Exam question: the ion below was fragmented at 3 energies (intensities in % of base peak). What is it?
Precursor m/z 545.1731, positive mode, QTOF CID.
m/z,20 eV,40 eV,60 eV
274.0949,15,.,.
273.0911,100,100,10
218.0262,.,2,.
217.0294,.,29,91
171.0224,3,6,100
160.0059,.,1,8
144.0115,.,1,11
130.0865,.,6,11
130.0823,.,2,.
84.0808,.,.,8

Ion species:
[2M+H]+
Fragment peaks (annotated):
171.0224 C6H7N2O2S+, 144.0115 C5H6NO2S+, 130.0865 C6H12NO2+
Empirical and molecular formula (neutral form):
C11H16N2O4S
Which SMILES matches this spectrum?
CCC(C)N(CC(=O)O)S(=O)(=O)c1cccnc1
Structure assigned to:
2-[N-(butan-2-yl)pyridine-3-sulfonamido]acetic acid
